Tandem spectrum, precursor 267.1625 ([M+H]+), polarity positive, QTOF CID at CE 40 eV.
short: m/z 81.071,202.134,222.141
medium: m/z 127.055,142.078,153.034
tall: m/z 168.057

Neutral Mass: 266.1543
Precursor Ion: C13H20FN4O+
Fragments: 142.078 C6H9FN3+
Formula: C13H19FN4O
Rdbe: 6
Groups: amide; pyrimidine; aryl fluoride
Smiles: CCc1ncnc(NC2CCCCC2C(N)=O)c1F
